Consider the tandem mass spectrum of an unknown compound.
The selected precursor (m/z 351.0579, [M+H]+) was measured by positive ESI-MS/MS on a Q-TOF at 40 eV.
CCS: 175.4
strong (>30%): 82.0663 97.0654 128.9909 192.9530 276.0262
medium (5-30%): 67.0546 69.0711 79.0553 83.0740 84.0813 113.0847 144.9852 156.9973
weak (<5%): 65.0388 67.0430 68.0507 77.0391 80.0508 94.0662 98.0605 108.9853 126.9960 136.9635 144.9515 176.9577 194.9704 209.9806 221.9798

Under [M+H]+, neutral M equals 351.0579 - 1.0073 = 350.0506 Da.
Exam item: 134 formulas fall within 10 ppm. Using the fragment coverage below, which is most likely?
C14H14N4O3S2 -0.3 ppm, 100%
C13H16ClFN2O4S +0.8 ppm, 100%
C11H15N2O9P -2.6 ppm, 100%
Coverage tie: C13H16ClFN2O4S and C14H14N4O3S2. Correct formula C13H16ClFN2O4S, mass error +0.8 ppm, RDBE 6.
Here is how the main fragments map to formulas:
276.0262 C11H12ClFNO2S+, loss of C2H5NO2
192.9530 C6H3ClFO2S+, loss of C7H14N2O2
128.9909 C6H3ClF+, loss of C7H14N2O4S
97.0654 C6H9O+, loss of C7H8ClFN2O3S
84.0813 C5H10N+, loss of C8H7ClFNO4S
83.0740 C5H9N+, loss of C8H8ClFNO4S
82.0663 C5H8N+, loss of C8H9ClFNO4S
Putative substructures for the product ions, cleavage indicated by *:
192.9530 *S(=O)(=O)c1cc(Cl)ccc1F
128.9909 *c1cc(Cl)ccc1F
97.0654 *CC1(*)CCOCC1
Confirmed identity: 4-[(5-chloro-2-fluorobenzenesulfonamido)methyl]oxane-4-carboxamide, C13H16ClFN2O4S, NC(=O)C1(CNS(=O)(=O)c2cc(Cl)ccc2F)CCOCC1
